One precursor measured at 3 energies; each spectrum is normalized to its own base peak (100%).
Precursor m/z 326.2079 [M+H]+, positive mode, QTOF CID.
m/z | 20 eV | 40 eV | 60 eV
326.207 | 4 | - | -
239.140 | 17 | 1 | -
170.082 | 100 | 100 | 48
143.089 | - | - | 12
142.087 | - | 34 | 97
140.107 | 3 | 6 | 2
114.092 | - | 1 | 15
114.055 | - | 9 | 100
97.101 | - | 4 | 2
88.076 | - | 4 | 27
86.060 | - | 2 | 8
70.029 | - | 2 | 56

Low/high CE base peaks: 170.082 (C8H12NO3+) / 114.055 (C5H8NO2+).
Question: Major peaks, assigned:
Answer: 239.140 C12H19N2O3+, 170.082 C8H12NO3+, 142.087 C7H12NO2+, 114.092 C6H12NO+, 114.055 C5H8NO2+, 88.076 C4H10NO+, 70.029 C3H4NO+
Question: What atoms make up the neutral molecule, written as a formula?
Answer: C16H27N3O4
Question: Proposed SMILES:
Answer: CCC1(CC)CNC(=O)C1NC(=O)CCC(=O)N1CCOCC1
